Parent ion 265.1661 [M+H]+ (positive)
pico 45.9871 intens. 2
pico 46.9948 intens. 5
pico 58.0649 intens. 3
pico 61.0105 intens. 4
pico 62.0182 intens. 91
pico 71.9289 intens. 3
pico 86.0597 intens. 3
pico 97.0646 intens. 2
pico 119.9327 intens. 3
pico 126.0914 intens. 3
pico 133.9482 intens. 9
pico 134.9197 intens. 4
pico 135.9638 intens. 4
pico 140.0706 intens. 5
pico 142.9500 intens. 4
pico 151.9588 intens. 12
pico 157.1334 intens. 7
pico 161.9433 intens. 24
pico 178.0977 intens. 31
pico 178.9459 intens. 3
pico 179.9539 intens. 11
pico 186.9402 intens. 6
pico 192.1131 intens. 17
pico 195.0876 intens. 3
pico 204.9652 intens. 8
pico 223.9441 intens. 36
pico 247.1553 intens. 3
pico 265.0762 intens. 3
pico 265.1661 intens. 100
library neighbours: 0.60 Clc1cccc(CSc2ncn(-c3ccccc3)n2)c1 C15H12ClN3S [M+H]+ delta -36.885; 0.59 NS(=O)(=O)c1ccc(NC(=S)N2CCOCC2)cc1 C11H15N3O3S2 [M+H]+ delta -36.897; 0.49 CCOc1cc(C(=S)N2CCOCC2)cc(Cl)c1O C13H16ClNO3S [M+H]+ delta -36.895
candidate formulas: C13H20N4O2 (+0.7 ppm), C13H28OS2 (+2.5 ppm), C10H21FN4O3 (-3.6 ppm), C8H21ClN8 (+4.0 ppm)
formula: C13H20N4O2
fragments: 192.1131 C10H14N3O+; 178.0977 C9H12N3O+; 58.0649 C3H8N+
smiles: CN(C)C(=O)Cn1cc(NC(=O)C2CC2(C)C)cn1
instrument: Orbitrap ID-X
collision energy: 20% (normalized)
